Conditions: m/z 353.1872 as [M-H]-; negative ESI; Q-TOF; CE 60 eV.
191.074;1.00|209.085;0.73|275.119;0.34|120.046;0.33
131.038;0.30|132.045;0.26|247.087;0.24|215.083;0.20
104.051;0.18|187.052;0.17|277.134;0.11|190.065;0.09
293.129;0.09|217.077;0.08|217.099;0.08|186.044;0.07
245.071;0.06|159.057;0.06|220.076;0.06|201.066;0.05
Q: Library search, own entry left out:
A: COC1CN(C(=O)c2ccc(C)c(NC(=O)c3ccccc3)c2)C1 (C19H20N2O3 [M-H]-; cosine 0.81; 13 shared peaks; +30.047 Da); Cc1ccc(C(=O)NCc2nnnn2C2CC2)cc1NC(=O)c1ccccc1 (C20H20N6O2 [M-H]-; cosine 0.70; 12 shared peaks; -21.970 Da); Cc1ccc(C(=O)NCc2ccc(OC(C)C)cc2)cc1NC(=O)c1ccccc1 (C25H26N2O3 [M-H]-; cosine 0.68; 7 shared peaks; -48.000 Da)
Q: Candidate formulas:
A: C21H26N2O3 (+0.4 ppm), C14H26N8OS (-1.6 ppm), C11H24F6N6 (-6.2 ppm); 44 CHNOPSFCl formulas within 10 ppm
Q: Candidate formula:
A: C21H26N2O3
Q: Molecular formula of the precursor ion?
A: C21H25N2O3-
Q: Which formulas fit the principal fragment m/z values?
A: 275.119 C18H15N2O-, 247.087 C16H11N2O-, 215.083 C12H11N2O2-, 209.085 C14H11NO-, 191.074 C14H9N-, 132.045 C8H6NO-, 131.038 C8H5NO-, 120.046 C7H6NO-
Q: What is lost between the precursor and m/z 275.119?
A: C3H10O2
Q: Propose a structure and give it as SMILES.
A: CCN(CC(C)(C)O)C(=O)c1ccc(C)c(NC(=O)c2ccccc2)c1
